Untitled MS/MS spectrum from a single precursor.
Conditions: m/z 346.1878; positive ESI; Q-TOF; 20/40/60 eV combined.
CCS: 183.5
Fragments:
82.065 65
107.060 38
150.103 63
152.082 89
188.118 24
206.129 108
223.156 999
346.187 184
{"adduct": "[M+H]+", "formula": "C17H23N5O3", "groups": "amide, alcohol, aniline nitrogen, piperidine, pyrimidine", "smiles": "CCc1oncc1C(=O)NC1CCN(c2cc(C)nc(CO)n2)CC1"}
